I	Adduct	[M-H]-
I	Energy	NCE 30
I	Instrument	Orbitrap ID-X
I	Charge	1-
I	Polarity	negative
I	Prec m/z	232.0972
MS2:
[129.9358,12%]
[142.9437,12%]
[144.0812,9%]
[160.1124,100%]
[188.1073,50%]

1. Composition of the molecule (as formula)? C13H15NO3
2. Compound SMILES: Cc1ccc(N2CCC(C(=O)O)C2=O)cc1C
